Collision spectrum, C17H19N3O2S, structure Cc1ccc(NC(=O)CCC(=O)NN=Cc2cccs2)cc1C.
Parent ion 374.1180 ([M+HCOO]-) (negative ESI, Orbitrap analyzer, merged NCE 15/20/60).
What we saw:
96.003 <0.12> 97.011 <0.14> 120.081 <0.05>[C8H10N-] 125.017 <1.00>[C5H5N2S-] 174.092 <0.15>[C11H12NO-] 202.086 <0.77> 207.022 <0.04>[C9H7N2O2S-] 328.112 <0.33>[C17H18N3O2S-]
